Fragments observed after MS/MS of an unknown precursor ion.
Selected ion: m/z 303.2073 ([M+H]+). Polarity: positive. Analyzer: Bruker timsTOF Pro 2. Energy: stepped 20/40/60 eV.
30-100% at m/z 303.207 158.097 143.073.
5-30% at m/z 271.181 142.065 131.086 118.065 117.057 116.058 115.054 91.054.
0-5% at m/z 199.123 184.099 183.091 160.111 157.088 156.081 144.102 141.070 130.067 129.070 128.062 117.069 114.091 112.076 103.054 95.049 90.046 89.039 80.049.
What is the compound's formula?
C18H26N2O2
Q: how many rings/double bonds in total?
7
Structural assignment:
C1(OC)CC(COC)N(Cc2ccccc2C(C)(C)C#N)C1
Identity:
2-(2-{[(2S,4R)-4-methoxy-2-(methoxymethyl)pyrrolidin-1-yl]methyl}phenyl)-2-methylpropanenitrile
